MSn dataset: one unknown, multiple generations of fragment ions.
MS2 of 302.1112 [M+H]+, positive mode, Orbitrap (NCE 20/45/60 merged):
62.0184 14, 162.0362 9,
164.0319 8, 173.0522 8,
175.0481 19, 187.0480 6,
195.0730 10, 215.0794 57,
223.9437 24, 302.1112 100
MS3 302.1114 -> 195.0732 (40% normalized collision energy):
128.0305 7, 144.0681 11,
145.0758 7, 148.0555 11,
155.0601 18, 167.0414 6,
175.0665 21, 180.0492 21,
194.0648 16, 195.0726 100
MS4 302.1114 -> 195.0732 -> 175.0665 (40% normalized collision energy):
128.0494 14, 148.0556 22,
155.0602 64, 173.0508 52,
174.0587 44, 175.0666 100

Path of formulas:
C13H15F3N3O2+ -(C3H6FNO2)-> C10H9F2N2+ -(FH)-> C10H8FN2+
{"formula": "C13H14F3N3O2", "smiles": "N1(c2cccc(C(F)(F)F)n2)CCC(N2CCOC2=O)C1"}
